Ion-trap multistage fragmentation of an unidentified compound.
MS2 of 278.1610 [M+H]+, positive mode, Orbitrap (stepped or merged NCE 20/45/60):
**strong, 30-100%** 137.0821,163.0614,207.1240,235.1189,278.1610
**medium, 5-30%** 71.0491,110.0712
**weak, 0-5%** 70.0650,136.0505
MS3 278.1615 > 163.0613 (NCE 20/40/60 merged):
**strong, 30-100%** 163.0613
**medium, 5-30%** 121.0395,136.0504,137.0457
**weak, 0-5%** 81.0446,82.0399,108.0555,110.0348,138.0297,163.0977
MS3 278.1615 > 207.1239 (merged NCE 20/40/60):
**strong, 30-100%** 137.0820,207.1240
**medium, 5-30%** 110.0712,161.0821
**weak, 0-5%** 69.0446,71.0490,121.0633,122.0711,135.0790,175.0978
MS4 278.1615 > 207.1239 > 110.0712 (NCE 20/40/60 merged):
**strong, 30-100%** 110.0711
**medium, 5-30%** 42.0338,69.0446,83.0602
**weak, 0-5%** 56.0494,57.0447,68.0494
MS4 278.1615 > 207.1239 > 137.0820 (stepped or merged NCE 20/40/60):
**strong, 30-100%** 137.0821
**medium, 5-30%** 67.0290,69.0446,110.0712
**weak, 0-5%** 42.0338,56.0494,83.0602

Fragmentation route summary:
C13H20N5O2+ -(C6H13NO)-> C7H7N4O+
C13H20N5O2+ -(C3H5NO)-> C10H15N4O+ -(C4H6O)-> C6H9N4+
What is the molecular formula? C13H19N5O2. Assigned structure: C1CCC(C(=O)Nc2cnc(N3CCNCC3)nc2)O1.
